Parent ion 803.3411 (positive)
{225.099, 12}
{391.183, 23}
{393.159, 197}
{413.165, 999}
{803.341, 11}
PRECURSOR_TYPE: [2M+Na]+
Enter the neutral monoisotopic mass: 390.1755
Based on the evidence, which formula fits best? C21H24F2N2O3
Exercise: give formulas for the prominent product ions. 393.159 C21H23FN2NaO3+
Instrument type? Bruker timsTOF Pro 2
Energy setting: stepped 20/40/60 eV
Collision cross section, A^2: 276.2
